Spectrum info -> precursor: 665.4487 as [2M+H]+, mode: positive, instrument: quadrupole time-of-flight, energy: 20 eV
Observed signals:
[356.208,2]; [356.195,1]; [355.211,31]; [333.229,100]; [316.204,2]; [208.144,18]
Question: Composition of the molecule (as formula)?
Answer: C18H28N4O2
Question: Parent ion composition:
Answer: C36H57N8O4+
Question: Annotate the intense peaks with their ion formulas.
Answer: 333.229 C18H29N4O2+; 208.144 C11H18N3O+
Question: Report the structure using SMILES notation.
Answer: CC(N)c1ccc(C(=O)NCCNC(=O)NC2CCCCC2)cc1
